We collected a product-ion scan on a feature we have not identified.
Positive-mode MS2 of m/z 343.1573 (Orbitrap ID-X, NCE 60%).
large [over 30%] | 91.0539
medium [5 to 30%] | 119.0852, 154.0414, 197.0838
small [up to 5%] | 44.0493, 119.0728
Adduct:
[M+H]+
Key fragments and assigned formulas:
197.0838 C10H14ClN2+; 154.0414 C8H9ClN+; 91.0539 C7H7+
Label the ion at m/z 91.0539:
C7H7+
Loss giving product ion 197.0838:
C10H10O
Signature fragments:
91.0539 = benzyl/tropylium
State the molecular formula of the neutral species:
C20H23ClN2O
Count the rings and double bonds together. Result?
10
Does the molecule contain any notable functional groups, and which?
amide; aniline nitrogen; benzene ring; piperazine; aryl chloride
Molecular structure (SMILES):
CCC(C(=O)N1CCN(c2cccc(Cl)c2)CC1)c1ccccc1
